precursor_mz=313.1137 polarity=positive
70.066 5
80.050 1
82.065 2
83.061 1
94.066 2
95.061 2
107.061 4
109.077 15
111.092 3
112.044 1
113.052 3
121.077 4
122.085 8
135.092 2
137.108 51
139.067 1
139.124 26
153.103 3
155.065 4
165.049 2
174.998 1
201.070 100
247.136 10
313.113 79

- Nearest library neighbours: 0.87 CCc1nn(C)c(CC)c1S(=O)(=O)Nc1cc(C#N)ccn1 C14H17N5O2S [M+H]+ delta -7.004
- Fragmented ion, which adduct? [M+H]+
- Which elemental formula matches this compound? C13H17FN4O2S
- Structure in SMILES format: CCc1nn(C)c(CC)c1S(=O)(=O)Nc1ncccc1F
- Common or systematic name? 3,5-diethyl-N-(3-fluoropyridin-2-yl)-1-methyl-1H-pyrazole-4-sulfonamide
- Instrument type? Bruker timsTOF Pro 2
- Collision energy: stepped 20/40/60 eV
- Collision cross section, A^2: 167.8
